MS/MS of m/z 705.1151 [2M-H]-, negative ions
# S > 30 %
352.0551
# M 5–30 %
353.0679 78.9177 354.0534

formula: C16H20BrNO3
fragments: 352.0551 C16H19BrNO3-, 78.9177 Br-
groups: carboxylic acid; amide; benzene ring; pyrrolidine; aryl bromide
name: 1-{2-[(2-bromophenyl)methyl]butanoyl}pyrrolidine-3-carboxylic acid
smiles: CCC(Cc1ccccc1Br)C(=O)N1CCC(C(=O)O)C1
instrument: Bruker timsTOF Pro 2
collision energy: 20/40/60 eV combined
ccs: 243.4
